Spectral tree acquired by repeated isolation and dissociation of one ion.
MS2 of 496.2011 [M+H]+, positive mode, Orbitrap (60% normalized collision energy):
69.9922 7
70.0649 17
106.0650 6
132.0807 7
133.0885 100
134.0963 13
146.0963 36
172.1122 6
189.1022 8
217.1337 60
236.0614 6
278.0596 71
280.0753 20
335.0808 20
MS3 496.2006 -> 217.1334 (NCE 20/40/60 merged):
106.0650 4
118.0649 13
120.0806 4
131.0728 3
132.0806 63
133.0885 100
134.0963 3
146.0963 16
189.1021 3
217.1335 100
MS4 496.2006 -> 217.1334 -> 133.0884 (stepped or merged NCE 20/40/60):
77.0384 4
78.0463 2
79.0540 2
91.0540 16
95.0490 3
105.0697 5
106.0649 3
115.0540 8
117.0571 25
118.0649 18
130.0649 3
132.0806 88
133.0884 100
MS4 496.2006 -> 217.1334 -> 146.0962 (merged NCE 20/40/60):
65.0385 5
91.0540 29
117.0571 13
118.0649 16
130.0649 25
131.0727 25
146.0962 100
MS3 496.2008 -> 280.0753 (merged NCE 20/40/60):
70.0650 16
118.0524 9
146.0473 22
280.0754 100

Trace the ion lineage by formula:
C25H30N5O4S+ -(C12H13N3O3S)-> C13H17N2O+ -(C4H6NO)-> C9H11N+
C25H30N5O4S+ -(C12H13N3O3S)-> C13H17N2O+ -(C3H5NO)-> C10H12N+
C25H30N5O4S+ -(C13H16N2O)-> C12H14N3O3S+
- Which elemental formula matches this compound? C25H29N5O4S
- Tentative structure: O=C(NCCCN1CCCc2ccccc21)c1nnc(-c2ccc(S(=O)(=O)N3CCCC3)cc2)o1
